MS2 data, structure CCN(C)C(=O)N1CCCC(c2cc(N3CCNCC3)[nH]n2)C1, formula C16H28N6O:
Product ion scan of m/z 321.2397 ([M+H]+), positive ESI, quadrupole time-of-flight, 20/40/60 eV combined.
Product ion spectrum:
122.073/6; 162.103/2; 176.119/4; 191.130/3; 193.110/3; 202.099/2; 219.125/31; 234.172/5; 260.151/2; 262.167/100;
321.240/33
Ion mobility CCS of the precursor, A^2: 182.5
